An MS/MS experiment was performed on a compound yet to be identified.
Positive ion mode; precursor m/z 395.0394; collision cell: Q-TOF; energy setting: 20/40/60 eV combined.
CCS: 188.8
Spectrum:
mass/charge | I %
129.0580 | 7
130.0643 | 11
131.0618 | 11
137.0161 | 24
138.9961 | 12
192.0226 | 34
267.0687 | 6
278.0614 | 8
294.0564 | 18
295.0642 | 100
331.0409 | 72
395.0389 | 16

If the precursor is [M+H]+, then M = 395.0394 - 1.0073 = 394.0321 Da.
Accurate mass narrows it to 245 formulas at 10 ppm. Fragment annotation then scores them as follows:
C21H9ClF2N2O2 +0.2 ppm, 100%
C15H15N4O3PS2 -0.5 ppm, 100%
C12H14N2O11S +0.7 ppm, 100%
C11H16Cl2N8S2 +1.2 ppm, 100%
C18H16Cl2N2O2S +3.0 ppm, 100%
Tie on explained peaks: C18H16Cl2N2O2S vs C12H14N2O11S. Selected C18H16Cl2N2O2S at +3.0 ppm, RDBE 11.
Interpreting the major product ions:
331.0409 C17H13Cl2N2O+, loss of CH4OS
267.0687 C16H12ClN2+, loss of C2H5ClO2S
192.0226 C10H7ClNO+, loss of C8H10ClNOS
130.0643 C9H8N+, loss of C9H9Cl2NO2S
129.0580 C9H7N+, loss of C9H10Cl2NO2S
Likely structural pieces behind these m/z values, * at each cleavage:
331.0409 *Cc1ccc(Cl)c(NCc2ncc(-c3cccc(Cl)c3)o2)c1
192.0226 *Cc1ncc(-c2cccc(Cl)c2)o1
Taken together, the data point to CS(=O)Cc1ccc(Cl)c(NCc2ncc(-c3cccc(Cl)c3)o2)c1 (C18H16Cl2N2O2S).
